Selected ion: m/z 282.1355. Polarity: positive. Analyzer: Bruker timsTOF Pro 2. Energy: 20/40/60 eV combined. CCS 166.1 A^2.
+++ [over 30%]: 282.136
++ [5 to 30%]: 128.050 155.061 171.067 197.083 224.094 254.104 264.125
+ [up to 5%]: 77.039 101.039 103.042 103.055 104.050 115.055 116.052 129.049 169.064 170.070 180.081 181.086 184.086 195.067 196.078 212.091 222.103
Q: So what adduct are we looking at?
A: [M+H]+
Q: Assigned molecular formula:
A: C15H15N5O
Q: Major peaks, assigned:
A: 264.125 C15H14N5+, 254.104 C13H12N5O+, 224.094 C12H10N5+, 197.083 C11H9N4+, 195.067 C11H7N4+, 171.067 C9H7N4+
Q: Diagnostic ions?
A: 77.039 = phenyl
Q: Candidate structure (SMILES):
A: OC1CCN(c2cc(-c3ccccc3)nc3ncnn23)C1
